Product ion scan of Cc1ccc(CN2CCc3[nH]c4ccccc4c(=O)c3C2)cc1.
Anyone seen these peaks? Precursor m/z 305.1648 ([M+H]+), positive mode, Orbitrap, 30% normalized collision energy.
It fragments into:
mz,intensity
105.070,999
134.096,231
172.076,104
186.091,24
199.086,289
201.102,157
305.164,41
